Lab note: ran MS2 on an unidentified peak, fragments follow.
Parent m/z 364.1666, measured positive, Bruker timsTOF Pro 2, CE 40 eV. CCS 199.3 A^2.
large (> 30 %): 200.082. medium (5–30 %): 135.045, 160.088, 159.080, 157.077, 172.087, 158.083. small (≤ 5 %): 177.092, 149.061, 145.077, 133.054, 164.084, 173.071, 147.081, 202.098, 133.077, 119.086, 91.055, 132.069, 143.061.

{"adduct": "[M+H]+", "formula": "C21H21N3O3", "groups": "amide; benzene ring; pyrazole", "name": "2-[(2,2-dimethyl-2,3-dihydro-1-benzofuran-7-yl)oxy]-N-[4-(1H-pyrazol-1-yl)phenyl]acetamide", "smiles": "CC1(C)Cc2cccc(OCC(=O)Nc3ccc(-n4cccn4)cc3)c2O1"}
